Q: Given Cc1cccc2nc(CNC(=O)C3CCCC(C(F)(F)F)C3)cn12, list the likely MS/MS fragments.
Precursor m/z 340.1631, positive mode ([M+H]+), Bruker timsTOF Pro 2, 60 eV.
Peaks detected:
91.055:43 92.050:122 109.045:73 111.061:88 117.046:173 119.061:356 131.067:48 145.077:999
